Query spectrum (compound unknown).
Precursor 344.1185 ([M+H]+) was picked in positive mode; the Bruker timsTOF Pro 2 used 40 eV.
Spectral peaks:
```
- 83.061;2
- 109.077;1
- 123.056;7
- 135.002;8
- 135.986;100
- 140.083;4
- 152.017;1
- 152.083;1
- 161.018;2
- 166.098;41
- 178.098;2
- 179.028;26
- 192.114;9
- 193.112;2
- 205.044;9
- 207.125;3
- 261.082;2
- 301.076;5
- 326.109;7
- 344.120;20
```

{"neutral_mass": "343.1103", "precursor_ion": "C16H18N5O2S+", "fragments": "205.044 C10H9N2OS+; 192.114 C10H14N3O+; 179.028 C8H7N2OS+; 166.098 C8H12N3O+; 135.986 C6H2NOS+", "formula": "C16H17N5O2S", "rdbe": "11", "groups": "amide; methoxy; aniline nitrogen; nitrile; piperazine; thiophene; pyrimidine", "smiles": "COc1cc(C)nc(N2CCN(C(=O)c3sccc3C#N)CC2)n1"}
